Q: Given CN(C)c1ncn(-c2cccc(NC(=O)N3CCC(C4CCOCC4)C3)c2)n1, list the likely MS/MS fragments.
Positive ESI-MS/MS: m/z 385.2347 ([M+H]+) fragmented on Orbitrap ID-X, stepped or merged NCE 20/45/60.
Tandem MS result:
230.1038 999
385.2345 456
215.0803 138
175.0867 89
214.0726 44
187.0615 41
156.1381 39
71.0602 28
